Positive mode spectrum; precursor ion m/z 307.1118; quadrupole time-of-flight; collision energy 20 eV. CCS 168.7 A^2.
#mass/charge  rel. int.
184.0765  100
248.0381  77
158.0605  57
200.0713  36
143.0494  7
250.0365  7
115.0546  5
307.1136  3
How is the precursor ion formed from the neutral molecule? [M+H]+. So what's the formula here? C15H18N2O3S. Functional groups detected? amide; sulfonamide; benzene ring. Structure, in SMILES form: O=S(=O)(c1ccc(NC(C)=O)c2ccccc12)N(C)CC.
